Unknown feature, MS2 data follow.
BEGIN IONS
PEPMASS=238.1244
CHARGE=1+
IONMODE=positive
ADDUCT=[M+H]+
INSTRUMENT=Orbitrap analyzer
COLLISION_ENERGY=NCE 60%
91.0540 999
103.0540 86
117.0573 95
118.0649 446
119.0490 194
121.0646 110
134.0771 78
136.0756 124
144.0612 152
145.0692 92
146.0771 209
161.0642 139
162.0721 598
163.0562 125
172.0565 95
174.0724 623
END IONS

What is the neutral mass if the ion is [M+H]+? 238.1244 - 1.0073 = 237.1171 Da.
The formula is C11H16BNO4 (-0.5 ppm, RDBE 5).
Taking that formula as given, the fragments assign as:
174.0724 C9H9BNO2+, loss of C2H8O2
162.0721 C8H9BNO2+, loss of C3H8O2
146.0771 C8H9BNO+, loss of C3H8O3
144.0612 C8H7BNO+, loss of C3H10O3
119.0490 C8H7O+, loss of C3H10BNO3
118.0649 C8H8N+, loss of C3H9BO4
91.0540 C7H7+, loss of C4H10BNO4; benzyl/tropylium
Each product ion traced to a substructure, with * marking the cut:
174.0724 *COc1cccc2c1B(*)OC2CN
162.0721 *c1cccc2c1B(O)OC2CN
146.0771 *B1OC(CN)c2cccc(*)c21
144.0612 *B1OC(CN)c2cccc(*)c21
Conclusion: Epetraborole, C11H16BNO4, NCC1OB(O)c2c(OCCCO)cccc21.
